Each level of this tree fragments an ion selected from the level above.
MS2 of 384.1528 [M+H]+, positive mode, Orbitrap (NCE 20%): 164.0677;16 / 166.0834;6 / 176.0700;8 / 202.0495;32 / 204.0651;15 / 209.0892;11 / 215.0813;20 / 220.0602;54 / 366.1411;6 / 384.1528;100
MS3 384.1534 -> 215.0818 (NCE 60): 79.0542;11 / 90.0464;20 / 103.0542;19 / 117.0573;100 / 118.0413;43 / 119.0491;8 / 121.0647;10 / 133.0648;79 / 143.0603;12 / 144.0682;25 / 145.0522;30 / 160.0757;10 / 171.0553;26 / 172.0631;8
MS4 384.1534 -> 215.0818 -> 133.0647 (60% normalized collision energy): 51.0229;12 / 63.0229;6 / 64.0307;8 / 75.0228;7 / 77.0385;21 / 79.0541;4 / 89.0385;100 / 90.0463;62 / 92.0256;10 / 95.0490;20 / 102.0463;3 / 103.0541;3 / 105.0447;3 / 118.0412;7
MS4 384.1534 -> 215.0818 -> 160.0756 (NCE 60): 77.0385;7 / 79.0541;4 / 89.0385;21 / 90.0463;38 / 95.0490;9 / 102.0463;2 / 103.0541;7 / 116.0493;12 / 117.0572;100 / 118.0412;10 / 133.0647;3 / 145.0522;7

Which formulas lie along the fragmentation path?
C18H21F3N3O3+ -(C6H10F3NO)-> C12H11N2O2+ -(C2HNO)-> C10H10NO+
Empirical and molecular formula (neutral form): C18H20F3N3O3. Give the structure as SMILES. COc1ccc(-c2ocnc2C(=O)NCC2CCN(CC(F)(F)F)C2)cc1. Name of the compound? 5-(4-methoxyphenyl)-N-{[1-(2,2,2-trifluoroethyl)pyrrolidin-3-yl]methyl}-1,3-oxazole-4-carboxamide.
